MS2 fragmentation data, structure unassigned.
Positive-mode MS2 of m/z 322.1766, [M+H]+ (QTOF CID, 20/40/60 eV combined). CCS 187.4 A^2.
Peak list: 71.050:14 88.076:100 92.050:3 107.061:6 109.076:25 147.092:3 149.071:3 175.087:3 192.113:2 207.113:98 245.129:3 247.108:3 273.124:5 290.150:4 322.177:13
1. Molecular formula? C16H23N3O4
2. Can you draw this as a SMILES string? COC(C)C(N)C(=O)Nc1ccc(NC(=O)C2CCCO2)cc1
